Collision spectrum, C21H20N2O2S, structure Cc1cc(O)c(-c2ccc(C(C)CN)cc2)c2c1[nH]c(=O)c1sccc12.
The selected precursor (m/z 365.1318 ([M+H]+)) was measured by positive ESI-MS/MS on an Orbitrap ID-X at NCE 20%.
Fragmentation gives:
[306.0586, 0.048] [320.0739, 0.109] [348.1051, 1.000] [365.1315, 0.085].
